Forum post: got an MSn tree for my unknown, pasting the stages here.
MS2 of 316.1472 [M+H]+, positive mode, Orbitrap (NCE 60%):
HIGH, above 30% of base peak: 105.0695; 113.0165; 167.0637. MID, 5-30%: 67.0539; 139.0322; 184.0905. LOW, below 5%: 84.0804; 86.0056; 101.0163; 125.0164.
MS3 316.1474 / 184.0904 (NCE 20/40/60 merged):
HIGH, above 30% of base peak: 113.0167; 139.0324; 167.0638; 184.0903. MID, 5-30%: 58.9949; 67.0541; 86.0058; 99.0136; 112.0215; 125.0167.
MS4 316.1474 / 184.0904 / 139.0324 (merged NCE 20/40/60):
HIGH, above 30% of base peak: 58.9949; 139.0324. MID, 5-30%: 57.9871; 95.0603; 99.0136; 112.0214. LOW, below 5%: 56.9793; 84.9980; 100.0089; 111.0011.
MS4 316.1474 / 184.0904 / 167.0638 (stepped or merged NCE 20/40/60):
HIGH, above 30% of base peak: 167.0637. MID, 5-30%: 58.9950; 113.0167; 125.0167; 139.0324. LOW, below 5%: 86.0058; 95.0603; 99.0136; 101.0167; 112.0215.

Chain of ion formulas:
C17H22N3OS+, minus C9H8O gives C8H14N3S+, minus C2H7N gives C6H7N2S+
C17H22N3OS+, minus C9H8O gives C8H14N3S+, minus H3N gives C8H11N2S+
Formula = C17H21N3OS
Smiles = Cc1cccc(CC(=O)NCC2CCCN2c2nccs2)c1
